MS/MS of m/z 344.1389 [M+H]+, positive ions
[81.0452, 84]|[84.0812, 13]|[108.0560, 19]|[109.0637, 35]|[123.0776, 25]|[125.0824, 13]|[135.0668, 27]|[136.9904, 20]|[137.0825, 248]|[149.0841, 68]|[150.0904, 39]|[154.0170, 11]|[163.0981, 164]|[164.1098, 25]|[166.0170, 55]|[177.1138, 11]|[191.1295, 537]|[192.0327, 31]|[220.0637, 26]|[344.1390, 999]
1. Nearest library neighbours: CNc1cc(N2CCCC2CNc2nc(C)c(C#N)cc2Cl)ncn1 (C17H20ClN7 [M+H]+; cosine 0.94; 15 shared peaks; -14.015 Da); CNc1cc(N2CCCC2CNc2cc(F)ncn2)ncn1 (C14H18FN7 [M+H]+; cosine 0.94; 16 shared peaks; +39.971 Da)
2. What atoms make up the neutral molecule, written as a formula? C16H18ClN7
3. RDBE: 11
4. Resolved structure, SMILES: CNc1cc(N2CCCC2CNc2ncc(C#N)cc2Cl)ncn1
5. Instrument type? Bruker timsTOF Pro 2
6. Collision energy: stepped 20/40/60 eV
7. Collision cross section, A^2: 183.4
